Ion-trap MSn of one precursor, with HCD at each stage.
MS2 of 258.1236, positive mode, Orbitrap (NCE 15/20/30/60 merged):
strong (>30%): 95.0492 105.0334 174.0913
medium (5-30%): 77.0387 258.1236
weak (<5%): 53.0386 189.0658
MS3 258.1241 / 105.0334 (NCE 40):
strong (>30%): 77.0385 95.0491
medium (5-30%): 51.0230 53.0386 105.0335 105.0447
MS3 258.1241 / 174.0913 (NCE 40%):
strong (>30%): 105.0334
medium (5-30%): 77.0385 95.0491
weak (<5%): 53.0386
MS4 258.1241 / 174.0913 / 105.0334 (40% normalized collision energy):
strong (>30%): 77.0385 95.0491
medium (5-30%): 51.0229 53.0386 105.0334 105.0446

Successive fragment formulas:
C14H16N3O2+, minus C7H11N3O gives C7H5O+
C14H16N3O2+, minus C3H4N2O gives C11H12NO+, minus C4H7N gives C7H5O+
Which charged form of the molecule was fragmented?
[M+H]+
What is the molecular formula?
C14H15N3O2
Molecular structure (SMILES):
Cc1nnc(C2CCCN2C(=O)c2ccccc2)o1
